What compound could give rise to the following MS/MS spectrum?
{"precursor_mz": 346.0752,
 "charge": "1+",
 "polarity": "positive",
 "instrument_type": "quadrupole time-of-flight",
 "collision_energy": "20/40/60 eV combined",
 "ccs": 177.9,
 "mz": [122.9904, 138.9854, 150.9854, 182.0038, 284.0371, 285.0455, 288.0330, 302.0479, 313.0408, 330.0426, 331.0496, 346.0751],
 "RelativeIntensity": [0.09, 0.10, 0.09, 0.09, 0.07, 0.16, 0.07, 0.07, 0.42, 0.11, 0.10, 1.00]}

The [M+H]+ assignment implies a neutral mass of 346.0752 - 1.0073 = 345.0679 Da.
A 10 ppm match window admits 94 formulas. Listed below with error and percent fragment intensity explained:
C10H15N7O3S2 +0.4 ppm, 100%
C14H16FNO6S -0.9 ppm, 95%
C17H15NO5S +2.4 ppm, 100%
C15H17F2NO2S2 +3.0 ppm, 100%
C9H10F2N9O2P +4.7 ppm, 93%
Fragments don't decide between C17H15NO5S and C10H15N7O3S2 here. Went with C17H15NO5S (+2.4 ppm, RDBE 11).
Sub-formulas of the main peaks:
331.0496 C16H13NO5S+, loss of a methyl radical (CH3)
330.0426 C16H12NO5S+, loss of CH4
313.0408 C16H11NO4S+, loss of CH5O
302.0479 C15H12NO4S+, loss of C2H4O
288.0330 C14H10NO4S+, loss of C3H6O
285.0455 C15H11NO3S+, loss of C2H5O2
284.0371 C15H10NO3S+, loss of C2H6O2
We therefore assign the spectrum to c1c(C(=O)OC)coc1-c1csc(-c2cccc(OC)c2OC)n1, a compound of formula C17H15NO5S.
